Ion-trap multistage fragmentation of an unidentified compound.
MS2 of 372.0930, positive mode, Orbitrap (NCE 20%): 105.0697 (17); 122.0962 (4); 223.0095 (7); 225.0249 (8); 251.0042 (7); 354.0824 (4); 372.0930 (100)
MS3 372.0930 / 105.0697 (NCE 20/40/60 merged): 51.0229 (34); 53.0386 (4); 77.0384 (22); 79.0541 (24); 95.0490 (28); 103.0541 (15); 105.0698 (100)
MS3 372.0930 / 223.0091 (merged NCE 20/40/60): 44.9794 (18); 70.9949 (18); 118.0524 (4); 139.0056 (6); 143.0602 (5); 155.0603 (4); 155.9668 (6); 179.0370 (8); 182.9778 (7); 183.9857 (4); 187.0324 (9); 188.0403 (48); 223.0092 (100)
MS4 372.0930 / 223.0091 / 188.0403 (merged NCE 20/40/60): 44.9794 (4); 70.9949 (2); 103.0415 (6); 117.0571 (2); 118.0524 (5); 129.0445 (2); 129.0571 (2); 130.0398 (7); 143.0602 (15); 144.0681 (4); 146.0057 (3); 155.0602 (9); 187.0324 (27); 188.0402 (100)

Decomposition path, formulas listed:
C19H19ClN3OS+, minus C11H10ClN3OS gives C8H9+
C19H19ClN3OS+, minus C9H11NO gives C10H8ClN2S+, minus Cl gives C10H8N2S+
How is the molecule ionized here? [M+H]+. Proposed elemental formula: C19H18ClN3OS. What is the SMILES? O=C(Cc1csc(Nc2cccc(Cl)c2)n1)NCCc1ccccc1.
